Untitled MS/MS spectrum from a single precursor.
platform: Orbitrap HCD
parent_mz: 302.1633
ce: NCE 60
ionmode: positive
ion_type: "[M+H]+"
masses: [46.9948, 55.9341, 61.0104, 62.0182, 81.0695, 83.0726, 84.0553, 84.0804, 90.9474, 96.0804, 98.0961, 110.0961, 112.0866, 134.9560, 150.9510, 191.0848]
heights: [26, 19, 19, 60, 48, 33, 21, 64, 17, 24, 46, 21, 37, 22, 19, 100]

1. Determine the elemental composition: C12H23N5O2S
2. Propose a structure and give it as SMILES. CCn1c(C)nnc1CN1CCCCC1CS(N)(=O)=O
